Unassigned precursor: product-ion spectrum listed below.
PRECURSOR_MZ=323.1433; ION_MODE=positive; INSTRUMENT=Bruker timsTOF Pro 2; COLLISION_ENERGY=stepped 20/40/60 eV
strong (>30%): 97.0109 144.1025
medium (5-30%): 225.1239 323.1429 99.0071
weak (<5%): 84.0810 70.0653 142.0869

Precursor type [M+H]+; M(neutral) = 323.1433 - 1.0073 = 322.1360 Da.
Accurate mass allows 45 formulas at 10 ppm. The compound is C16H22N2O3S (+2.8 ppm, 7 rings plus double bonds).
Key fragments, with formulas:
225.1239 C11H17N2O3+, loss of C5H6S
144.1025 C7H14NO2+, loss of C9H9NOS
97.0109 C5H5S+, loss of C11H18N2O3
84.0810 C5H10N+, loss of C11H13NO3S
Candidate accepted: Cc1cc(C2CCCN2CC(O)COCc2cccs2)on1, C16H22N2O3S.
